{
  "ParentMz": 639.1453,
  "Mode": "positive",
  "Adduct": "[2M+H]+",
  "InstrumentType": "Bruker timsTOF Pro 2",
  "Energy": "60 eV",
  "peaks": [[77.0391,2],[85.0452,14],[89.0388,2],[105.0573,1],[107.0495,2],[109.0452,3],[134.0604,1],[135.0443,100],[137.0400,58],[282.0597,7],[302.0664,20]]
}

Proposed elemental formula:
C13H15F2NO4S
Q: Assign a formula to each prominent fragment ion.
135.0443 C8H7O2+, 85.0452 C5H6F+
Top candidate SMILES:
O=C(O)c1cccc(CNS(=O)(=O)CC2CC(F)(F)C2)c1
